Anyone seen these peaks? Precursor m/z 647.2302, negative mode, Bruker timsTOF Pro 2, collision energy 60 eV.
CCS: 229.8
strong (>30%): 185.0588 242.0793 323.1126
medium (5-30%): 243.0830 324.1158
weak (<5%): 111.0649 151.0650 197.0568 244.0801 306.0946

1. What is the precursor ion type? [2M-H]-
2. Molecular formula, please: C15H15F3N4O
3. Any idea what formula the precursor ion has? C30H29F6N8O2-
4. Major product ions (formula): 323.1126 C15H14F3N4O-, 185.0588 C10H8F3-
5. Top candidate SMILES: CN(Cc1nnc[nH]1)C(=O)C1CC1c1cccc(C(F)(F)F)c1
